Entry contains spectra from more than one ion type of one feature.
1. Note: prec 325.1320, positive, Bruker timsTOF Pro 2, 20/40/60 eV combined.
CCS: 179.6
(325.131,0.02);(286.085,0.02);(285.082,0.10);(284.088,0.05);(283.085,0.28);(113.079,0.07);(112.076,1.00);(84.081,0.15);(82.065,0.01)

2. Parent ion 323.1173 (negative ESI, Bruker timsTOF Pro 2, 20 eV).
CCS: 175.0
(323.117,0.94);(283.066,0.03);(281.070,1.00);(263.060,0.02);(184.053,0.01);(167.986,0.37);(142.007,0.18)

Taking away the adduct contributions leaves 324.1247 from 325.1320 as [M+H]+, 324.1246 from 323.1173 as [M-H]-.
Chemical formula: C16H21ClN2O3. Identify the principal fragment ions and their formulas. from the [M-H]- precursor, 281.070 C13H14ClN2O3-; 167.986 C7H3ClNO2-; 142.007 C6H5ClNO-. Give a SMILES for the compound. CC(C)Oc1c(Cl)cccc1NC(=O)C1CCCC(=O)N1C.
